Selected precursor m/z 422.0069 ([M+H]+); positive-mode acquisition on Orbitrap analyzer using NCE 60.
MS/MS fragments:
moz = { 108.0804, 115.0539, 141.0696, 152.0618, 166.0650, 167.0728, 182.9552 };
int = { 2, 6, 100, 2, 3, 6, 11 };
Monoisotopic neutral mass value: 420.9997
Which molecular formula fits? C19H12BrN5S
Degree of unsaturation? 16
What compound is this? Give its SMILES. Brc1cncc(-c2nnc3sc(Cc4cccc5ccccc45)nn23)c1
Can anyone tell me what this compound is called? 3-(5-bromo-3-pyridinyl)-6-(1-naphthylmethyl)[1,2,4]triazolo[3,4-b][1,3,4]thiadiazole
